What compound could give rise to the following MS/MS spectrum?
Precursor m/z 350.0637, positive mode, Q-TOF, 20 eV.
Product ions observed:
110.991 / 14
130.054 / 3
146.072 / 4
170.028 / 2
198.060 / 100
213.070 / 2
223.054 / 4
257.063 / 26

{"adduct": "[M+H]+", "formula": "C15H15N3O3S2", "rdbe": "10", "groups": "aniline nitrogen; benzene ring; thiophene", "name": "3-(ethanesulfonyl)-N-{[5-(thiophen-2-yl)-1,2,4-oxadiazol-3-yl]methyl}aniline", "smiles": "CCS(=O)(=O)c1cccc(NCc2noc(-c3cccs3)n2)c1"}
